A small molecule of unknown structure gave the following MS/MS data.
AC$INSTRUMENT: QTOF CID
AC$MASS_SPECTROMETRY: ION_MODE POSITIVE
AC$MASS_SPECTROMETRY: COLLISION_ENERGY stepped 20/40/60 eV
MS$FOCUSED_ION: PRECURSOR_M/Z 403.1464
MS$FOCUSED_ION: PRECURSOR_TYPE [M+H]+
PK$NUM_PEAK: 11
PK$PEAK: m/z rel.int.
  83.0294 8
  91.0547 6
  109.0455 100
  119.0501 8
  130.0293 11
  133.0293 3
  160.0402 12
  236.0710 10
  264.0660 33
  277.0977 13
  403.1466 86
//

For [M+H]+ the neutral molecule weighs 403.1464 - 1.0073 = 402.1391.
Of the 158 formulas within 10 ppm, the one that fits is C24H19FN2O3 (+2.9 ppm, RDBE 16).
Breaking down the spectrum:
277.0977 C17H13N2O2+, loss of C7H7FO
264.0660 C16H10NO3+, loss of C8H10FN
236.0710 C15H10NO2+, loss of C9H10FNO
109.0455 C7H6F+, loss of C17H14N2O3; fluorobenzyl
91.0547 C7H7+, loss of C17H13FN2O3; benzyl/tropylium
Explained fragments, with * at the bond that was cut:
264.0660 *C(=O)c1cccc(CN2C(=O)c3ccccc3C2=O)c1
236.0710 *c1cccc(CN2C(=O)c3ccccc3C2=O)c1
109.0455 *Cc1cccc(F)c1
All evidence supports C24H19FN2O3 with the connectivity CN(Cc1cccc(F)c1)C(=O)c1cccc(CN2C(=O)c3ccccc3C2=O)c1.
